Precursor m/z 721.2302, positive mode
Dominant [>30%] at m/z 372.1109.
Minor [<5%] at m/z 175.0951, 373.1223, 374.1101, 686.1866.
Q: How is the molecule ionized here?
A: [2M+Na]+
Q: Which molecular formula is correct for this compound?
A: C15H19N5O3S
Q: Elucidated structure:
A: c1(-c2nc(C)c(C(=O)NC3(C(=O)OC)CCCCC3)s2)nnc[nH]1
Q: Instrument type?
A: Bruker timsTOF Pro 2
Q: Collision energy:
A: 40 eV
Q: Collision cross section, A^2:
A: 258.0
